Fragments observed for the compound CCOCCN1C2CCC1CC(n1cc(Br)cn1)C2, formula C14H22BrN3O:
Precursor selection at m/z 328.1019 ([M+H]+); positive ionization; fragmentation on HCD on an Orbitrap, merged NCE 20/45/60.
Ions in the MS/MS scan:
182.1539 (rel. 100) C11H20NO+, 328.1021 (rel. 86) C14H23BrN3O+, 67.0541 (rel. 12) C5H7+, 45.0335 (rel. 10) C2H5O+, 138.1276 (rel. 6) C9H16N+
136.1120 (rel. 6) C9H14N+, 93.0698 (rel. 6) C7H9+, 282.0602 (rel. 6) C12H17BrN3+, 70.0650 (rel. 5) C4H8N+, 94.0650 (rel. 5) C6H8N+
97.0885 (rel. 4) C6H11N+, 95.0854 (rel. 4) C7H11+, 73.0647 (rel. 4) C4H9O+, 91.0541 (rel. 4) C7H7+, 110.0963 (rel. 3) C7H12N+
68.0494 (rel. 3) C4H6N+, 140.1069 (rel. 2) C8H14NO+
